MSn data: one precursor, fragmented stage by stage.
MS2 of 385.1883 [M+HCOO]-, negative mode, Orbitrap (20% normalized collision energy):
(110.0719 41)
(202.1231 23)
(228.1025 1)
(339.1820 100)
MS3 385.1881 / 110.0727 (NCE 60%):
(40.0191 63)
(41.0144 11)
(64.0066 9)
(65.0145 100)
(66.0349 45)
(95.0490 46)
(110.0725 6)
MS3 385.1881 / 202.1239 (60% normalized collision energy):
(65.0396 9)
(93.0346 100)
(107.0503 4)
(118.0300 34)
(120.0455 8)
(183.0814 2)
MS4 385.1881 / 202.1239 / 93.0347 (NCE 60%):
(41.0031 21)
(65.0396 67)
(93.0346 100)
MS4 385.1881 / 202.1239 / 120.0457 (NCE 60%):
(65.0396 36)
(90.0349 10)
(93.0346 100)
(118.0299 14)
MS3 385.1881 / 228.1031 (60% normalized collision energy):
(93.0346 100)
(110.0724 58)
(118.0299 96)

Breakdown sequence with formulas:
C20H25N4O4-, minus C15H17NO4 gives C5H8N3-
C20H25N4O4-, minus C7H9N3O3 gives C13H16NO-, minus C7H11N gives C6H5O-
C20H25N4O4-, minus C7H9N3O3 gives C13H16NO-, minus C6H10 gives C7H6NO-
C20H25N4O4-, minus C6H11N3O2 gives C14H14NO2-
Formula: C19H24N4O2
Smiles: O1c2ccccc2C(NC(=O)Nc2cc(C)nn2C)CC12CCCC2
Name: 1-{3,4-dihydrospiro[1-benzopyran-2,1'-cyclopentan]-4-yl}-3-(1,3-dimethyl-1H-pyrazol-5-yl)urea
